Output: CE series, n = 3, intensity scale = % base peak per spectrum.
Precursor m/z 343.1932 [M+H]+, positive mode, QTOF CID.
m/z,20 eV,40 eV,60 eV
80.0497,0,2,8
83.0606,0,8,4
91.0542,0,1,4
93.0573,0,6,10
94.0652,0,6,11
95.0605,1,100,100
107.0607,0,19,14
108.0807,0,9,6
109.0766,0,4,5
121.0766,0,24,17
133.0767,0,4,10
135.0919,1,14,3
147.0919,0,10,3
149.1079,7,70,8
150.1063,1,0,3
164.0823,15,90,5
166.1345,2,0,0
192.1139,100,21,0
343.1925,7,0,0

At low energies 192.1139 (C10H14N3O+) dominates the spectrum; 95.0605 (C5H7N2+) does so at high energies.
{"fragments": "192.1139 C10H14N3O+, 164.0823 C8H10N3O+, 147.0919 C9H11N2+, 135.0919 C8H11N2+, 121.0766 C7H9N2+, 107.0607 C6H7N2+, 95.0605 C5H7N2+, 94.0652 C6H8N+", "formula": "C19H23FN4O", "smiles": "Cc1n[nH]cc1C1CCN(C(=O)NC2CC2c2cccc(F)c2)CC1"}
